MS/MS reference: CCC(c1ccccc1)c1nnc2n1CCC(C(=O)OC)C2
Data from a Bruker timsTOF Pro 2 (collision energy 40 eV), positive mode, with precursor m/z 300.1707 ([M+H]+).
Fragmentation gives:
91.0548:12[C7H7+] 122.0717:4[C6H8N3+] 134.0719:3[C7H8N3+] 162.1032:12[C9H12N3+] 182.0935:5[C8H12N3O2+] 210.1034:9[C13H12N3+] 211.1109:13 212.1185:31[C13H14N3+] 240.1505:10[C15H18N3+] 270.1244:23[C15H16N3O2+] 271.1318:100[C15H17N3O2+] 300.1715:38[C17H22N3O2+]
